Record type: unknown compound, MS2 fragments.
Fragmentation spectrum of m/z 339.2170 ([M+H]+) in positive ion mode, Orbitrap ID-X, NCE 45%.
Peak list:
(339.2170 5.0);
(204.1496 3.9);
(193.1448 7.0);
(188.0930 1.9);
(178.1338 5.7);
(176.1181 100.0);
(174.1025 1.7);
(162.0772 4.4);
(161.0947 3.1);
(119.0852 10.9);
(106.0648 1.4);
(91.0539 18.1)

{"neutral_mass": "338.2107", "precursor_ion": "C20H27N4O+", "fragments": "193.1448 C10H17N4+; 178.1338 C10H16N3+; 176.1181 C10H14N3+; 119.0852 C9H11+; 91.0539 C7H7+", "formula": "C20H26N4O", "smiles": "c1ccccc1C(CC)C(=O)NC1CCc2nc(N(C)C)ncc2C1"}
